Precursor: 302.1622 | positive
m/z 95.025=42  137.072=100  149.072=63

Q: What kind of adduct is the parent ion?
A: [M+H]+
Q: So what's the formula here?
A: C15H19N5O2
Q: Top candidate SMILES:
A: O=C(NCc1cc2n(n1)CCCO2)c1cnn(C2CCC2)c1
Q: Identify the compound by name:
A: 1-cyclobutyl-N-({5H,6H,7H-pyrazolo[3,2-b][1,3]oxazin-2-yl}methyl)-1H-pyrazole-4-carboxamide
Q: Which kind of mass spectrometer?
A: Bruker timsTOF Pro 2
Q: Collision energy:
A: 40 eV
Q: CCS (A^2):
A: 177.6
